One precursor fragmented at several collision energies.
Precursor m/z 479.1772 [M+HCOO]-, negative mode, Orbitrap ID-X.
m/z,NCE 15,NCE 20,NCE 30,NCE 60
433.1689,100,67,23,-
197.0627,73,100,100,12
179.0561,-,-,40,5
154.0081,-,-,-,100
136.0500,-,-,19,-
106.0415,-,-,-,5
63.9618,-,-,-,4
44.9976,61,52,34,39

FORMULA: C21H27FN4O3S
SMILES: CC(C)S(=O)(=O)c1ccc(CC(=O)NCC2CCN(c3ncc(F)cn3)CC2)cc1
